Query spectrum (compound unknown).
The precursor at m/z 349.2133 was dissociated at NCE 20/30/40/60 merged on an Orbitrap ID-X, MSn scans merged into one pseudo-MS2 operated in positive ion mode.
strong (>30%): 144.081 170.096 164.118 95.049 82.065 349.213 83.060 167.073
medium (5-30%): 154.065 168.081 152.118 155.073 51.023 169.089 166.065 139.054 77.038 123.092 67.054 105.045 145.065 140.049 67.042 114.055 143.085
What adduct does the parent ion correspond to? [M+H]+
Can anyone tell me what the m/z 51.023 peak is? C4H3+
Formula: C20H24N6
Which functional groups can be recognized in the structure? tertiary amine; benzene ring; pyrrolidine; imidazole
SMILES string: Cn1ccnc1C1CCN(Cc2nnn(-c3ccccc3)c2C2CC2)C1
